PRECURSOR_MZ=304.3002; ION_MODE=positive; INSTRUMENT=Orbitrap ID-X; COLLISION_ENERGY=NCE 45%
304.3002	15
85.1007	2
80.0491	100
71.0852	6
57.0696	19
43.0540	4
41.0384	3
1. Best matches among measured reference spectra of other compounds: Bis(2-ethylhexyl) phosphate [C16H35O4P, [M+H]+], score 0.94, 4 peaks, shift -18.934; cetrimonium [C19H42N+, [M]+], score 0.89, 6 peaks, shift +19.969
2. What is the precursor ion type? [M]+
3. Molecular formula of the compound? C21H38N+
4. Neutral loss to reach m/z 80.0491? C16H32
5. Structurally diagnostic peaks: 57.0696 = butyl cation
6. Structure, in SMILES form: CCCCCCCCCCCCCCCC[n+]1ccccc1
7. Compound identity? Cetylpyridinium
